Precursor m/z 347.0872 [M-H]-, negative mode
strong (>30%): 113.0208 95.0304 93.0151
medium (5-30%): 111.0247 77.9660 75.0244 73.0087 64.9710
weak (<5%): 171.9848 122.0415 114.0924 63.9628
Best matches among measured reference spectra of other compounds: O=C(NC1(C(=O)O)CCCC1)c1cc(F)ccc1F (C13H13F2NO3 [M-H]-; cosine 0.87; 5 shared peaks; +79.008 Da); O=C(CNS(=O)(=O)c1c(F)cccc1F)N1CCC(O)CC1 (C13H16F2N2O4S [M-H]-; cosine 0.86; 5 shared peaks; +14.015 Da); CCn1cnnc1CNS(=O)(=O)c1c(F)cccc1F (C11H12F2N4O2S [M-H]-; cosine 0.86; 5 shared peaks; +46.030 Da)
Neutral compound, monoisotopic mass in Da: 348.0955
So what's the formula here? C14H18F2N2O4S
Fragment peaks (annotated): 113.0208 C6H3F2-; 95.0304 C6H4F-; 93.0151 C6H2F-; 77.9660 NO2S-; 73.0087 C6H-
Interpret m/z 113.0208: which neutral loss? C8H14N2O4S
What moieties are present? amide; alcohol; sulfonamide; benzene ring; aryl fluoride
What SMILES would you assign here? O=C(CNS(=O)(=O)c1c(F)cccc1F)NCC1(O)CCCC1
Instrument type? Bruker timsTOF Pro 2
Which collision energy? 60 eV
Collision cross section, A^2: 176.6
